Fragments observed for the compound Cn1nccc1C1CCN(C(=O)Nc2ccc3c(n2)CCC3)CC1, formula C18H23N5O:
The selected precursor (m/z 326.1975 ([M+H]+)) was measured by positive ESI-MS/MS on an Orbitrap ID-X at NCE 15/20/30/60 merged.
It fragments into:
**above 30% of base peak** 326.1973 166.1339 161.0712 136.0762
**5-30%** 91.0545 84.0809 56.0496
**below 5%** 95.0607 55.0544
